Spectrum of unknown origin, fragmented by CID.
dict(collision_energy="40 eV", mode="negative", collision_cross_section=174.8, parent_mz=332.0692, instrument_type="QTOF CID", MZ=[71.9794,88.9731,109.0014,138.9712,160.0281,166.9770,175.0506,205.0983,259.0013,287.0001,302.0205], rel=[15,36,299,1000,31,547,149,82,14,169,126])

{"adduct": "[M-H]-", "precursor_ion": "C13H13F3N3O2S-", "formula": "C13H14F3N3O2S", "smiles": "FC(F)(F)c1nnc(NC(C)c2ccc(OC)c(OC)c2)s1"}
